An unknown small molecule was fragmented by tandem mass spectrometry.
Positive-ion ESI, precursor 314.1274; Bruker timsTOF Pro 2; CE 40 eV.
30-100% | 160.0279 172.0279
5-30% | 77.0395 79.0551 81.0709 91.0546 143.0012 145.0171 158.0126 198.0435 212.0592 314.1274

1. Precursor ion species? [M+H]+
2. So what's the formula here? C14H20ClN3O3
3. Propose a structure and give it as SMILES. COc1ncc(Cl)c(N2CCCC2C2COCCC2O)n1
